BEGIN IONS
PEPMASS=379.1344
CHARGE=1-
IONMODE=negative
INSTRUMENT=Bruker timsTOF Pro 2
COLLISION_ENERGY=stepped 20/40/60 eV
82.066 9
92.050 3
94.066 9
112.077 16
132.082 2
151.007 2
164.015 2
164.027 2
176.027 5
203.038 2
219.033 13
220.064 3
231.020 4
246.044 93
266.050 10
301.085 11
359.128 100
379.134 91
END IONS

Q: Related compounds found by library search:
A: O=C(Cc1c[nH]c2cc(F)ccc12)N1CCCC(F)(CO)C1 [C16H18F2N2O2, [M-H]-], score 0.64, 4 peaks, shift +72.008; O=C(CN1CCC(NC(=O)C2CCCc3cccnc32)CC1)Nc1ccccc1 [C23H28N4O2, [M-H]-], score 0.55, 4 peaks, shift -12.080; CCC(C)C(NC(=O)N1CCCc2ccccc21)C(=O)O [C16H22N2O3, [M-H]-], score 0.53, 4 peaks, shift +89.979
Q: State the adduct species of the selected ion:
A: [M-H]-
Q: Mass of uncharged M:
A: 380.1415
Q: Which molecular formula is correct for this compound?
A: C18H22ClFN4O2
Q: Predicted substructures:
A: urea, benzene ring, pyrazole, aryl chloride
Q: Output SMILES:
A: CCc1c(NC(=O)N2CCCOC(CF)C2)cnn1-c1ccc(Cl)cc1
